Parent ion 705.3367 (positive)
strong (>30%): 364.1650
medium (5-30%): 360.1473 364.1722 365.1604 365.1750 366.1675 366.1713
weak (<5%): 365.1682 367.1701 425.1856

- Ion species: [2M+Na]+
- Monoisotopic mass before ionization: 341.1739
- From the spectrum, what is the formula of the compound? C19H23N3O3
- Which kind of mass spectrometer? Bruker timsTOF Pro 2
- Collision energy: 20 eV
- Collision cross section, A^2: 261.8
